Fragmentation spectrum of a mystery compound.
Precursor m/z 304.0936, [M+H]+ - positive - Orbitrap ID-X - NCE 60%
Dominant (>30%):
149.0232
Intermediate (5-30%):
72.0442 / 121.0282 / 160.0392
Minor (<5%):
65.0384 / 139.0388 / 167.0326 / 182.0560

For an [M+H]+ ion, the uncharged species has mass 304.0936 - 1.0073 = 303.0863 Da.
Formula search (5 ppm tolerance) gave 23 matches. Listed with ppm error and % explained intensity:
C11H14FN3O6 -1.1 ppm, 96%
C14H13N3O5 +2.6 ppm, 100%
C12H15F2N3O2S +3.4 ppm, 100%
Rather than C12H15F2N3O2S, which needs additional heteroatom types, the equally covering C14H13N3O5 is selected (+2.6 ppm, RDBE 10).
Which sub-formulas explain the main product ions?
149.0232 C8H5O3+, loss of C6H9N3O2
121.0282 C7H5O2+, loss of C7H9N3O3
65.0384 C5H5+, loss of C9H9N3O5
Rough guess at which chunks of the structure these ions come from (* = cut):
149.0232 *C(=O)c1ccc2c(c1)OCO2
121.0282 *c1ccc2c(c1)OCO2
The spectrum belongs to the C14H13N3O5 compound COc1ncc(NC(=O)c2ccc3c(c2)OCO3)c(OC)n1.
